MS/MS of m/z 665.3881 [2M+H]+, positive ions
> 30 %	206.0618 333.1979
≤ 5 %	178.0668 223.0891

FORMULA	C19H25FN2O2
SMILES	CCC1CCCCCN1C(=O)c1cc(N2CCCC2=O)ccc1F
INSTRUMENT	Bruker timsTOF Pro 2
COLLISION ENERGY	60 eV
CCS	245.4
